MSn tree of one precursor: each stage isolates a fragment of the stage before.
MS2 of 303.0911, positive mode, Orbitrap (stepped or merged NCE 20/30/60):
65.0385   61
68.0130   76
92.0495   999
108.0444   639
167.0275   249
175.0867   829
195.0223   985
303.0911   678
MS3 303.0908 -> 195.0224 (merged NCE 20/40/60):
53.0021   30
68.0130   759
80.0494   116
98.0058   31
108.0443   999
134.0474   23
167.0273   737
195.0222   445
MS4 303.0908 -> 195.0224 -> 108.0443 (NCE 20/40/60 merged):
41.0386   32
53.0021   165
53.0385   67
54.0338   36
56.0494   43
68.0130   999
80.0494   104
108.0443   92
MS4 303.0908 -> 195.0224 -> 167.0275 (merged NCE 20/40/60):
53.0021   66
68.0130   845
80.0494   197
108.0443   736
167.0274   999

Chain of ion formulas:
C14H15N4O2S+ -(C6H8N2)-> C8H7N2O2S+ -(CO)-> C7H7N2OS+
1. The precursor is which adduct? [M+H]+
2. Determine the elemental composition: C14H14N4O2S
3. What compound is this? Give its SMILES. O=C(CC1CSc2nccc(=O)n21)NCc1cccnc1
